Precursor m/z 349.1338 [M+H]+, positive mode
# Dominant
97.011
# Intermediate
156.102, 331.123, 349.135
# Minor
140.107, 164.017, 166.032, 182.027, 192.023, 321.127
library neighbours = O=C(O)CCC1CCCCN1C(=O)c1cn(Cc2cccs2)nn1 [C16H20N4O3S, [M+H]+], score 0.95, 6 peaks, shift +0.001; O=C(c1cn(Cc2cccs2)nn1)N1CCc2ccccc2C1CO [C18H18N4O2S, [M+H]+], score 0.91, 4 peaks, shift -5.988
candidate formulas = C14H25N2O4PS (-2.1 ppm), C16H26ClO4P (+2.3 ppm), C16H20N4O3S (+2.6 ppm), C13H24N4O3S2 (-7.1 ppm); 87 CHNOPSFCl formulas within 10 ppm
formula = C16H20N4O3S
precursor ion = C16H21N4O3S+
neutral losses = H2O (water) to 331.123
smiles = O=C(O)CCC1CCCN(C(=O)c2cn(Cc3cccs3)nn2)C1
instrument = Bruker timsTOF Pro 2
collision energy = 20 eV
ccs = 177.4
